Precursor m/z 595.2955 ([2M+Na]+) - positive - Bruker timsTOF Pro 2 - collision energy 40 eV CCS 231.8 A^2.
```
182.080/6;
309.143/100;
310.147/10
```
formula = C13H22N2O5
smiles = CC(C)(C)C(=O)NCC(=O)N1CCOCC1CC(=O)O
